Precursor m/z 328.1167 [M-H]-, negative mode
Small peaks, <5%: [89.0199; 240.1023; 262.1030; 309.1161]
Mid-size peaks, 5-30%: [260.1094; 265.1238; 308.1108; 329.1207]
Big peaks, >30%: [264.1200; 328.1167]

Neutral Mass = 329.1239
Formula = C16H18F3NO3
Groups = carboxylic acid; tertiary amine; benzene ring; pyrrolidine; trifluoromethyl
Smiles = O=C(O)C1CN(CCc2ccc3c(c2)CCO3)CC1C(F)(F)F
Instrument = Bruker timsTOF Pro 2
Collision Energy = 20 eV
Ccs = 192.5
